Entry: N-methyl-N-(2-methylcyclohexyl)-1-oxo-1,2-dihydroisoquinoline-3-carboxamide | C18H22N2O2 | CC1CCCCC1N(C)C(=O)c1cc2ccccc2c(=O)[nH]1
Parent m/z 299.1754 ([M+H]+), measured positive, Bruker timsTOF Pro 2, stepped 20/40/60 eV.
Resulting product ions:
203.083 -- 100 = C11H11N2O2+, 144.046 -- 75 = C9H6NO+, 172.040 -- 36 = C10H6NO2+, 89.039 -- 22, 185.072 -- 9 = C11H9N2O+, 299.176 -- 6 = C18H23N2O2+, 162.056 -- 6, 117.034 -- 4, 97.102 -- 4 = C7H13+.
